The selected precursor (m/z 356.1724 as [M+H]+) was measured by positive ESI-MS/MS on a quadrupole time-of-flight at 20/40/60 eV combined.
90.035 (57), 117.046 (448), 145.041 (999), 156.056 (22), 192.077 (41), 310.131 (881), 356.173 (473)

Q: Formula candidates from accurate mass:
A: C13H24F3N5OS (-0.7 ppm), C18H21N5O3 (+1.9 ppm), C17H25NO7 (+5.7 ppm), C8H22ClF4N9 (+8.0 ppm), C23H21N3O (-9.4 ppm); 46 CHNOPSFCl formulas within 10 ppm
Q: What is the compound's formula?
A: C18H21N5O3
Q: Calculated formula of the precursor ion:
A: C18H22N5O3+
Q: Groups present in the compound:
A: ester, amide, pyridine, imidazole
Q: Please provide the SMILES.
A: CCCCc1nc(NC(=O)c2ccc3nccn3c2)c(C(=O)OCC)[nH]1
